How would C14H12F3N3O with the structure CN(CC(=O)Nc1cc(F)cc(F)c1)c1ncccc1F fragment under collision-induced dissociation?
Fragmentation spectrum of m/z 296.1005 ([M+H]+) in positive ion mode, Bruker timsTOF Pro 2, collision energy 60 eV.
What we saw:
W (<5%): 78.0341 75.0108 83.0297 93.0446
M (5-30%): 98.0406 119.0611 76.0182 110.0407 92.0497 137.0515 111.0479 122.0409
S (>30%): 139.0672 96.0248 113.0519 112.0561
CCS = 165.2
